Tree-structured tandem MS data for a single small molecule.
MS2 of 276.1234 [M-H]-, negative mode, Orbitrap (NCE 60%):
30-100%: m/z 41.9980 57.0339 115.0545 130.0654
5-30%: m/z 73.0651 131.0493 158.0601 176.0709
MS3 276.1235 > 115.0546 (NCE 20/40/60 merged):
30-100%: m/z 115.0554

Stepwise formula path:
C15H18NO4- -(C6H11NO4)-> C9H7-
Composition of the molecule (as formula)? C15H19NO4. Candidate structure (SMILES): CC(C)(C)OC(=O)N1Cc2ccccc2CC1C(=O)O. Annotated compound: Boc-D-Tic-OH.
